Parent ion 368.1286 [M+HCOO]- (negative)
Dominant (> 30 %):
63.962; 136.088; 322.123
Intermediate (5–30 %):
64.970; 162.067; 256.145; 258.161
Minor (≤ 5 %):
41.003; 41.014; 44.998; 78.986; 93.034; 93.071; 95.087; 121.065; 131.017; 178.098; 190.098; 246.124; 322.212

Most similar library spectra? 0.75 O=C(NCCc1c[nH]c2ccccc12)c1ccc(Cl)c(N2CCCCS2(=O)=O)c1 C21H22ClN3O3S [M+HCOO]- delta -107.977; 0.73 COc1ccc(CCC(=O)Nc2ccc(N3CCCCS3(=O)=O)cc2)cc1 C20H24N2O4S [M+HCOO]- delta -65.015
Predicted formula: C15H21N3O3S
Peak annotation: 322.123 C15H20N3O3S-; 258.161 C15H20N3O-; 162.067 C8H8N3O-; 136.088 C7H10N3-; 63.962 O2S-
Candidate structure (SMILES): Cc1c(NC(=O)C2CC23CCS(=O)(=O)CC3)n[nH]c1C1CC1
Instrument: Orbitrap ID-X, MSn scans merged into one pseudo-MS2
CE: merged NCE 15/20/40/60
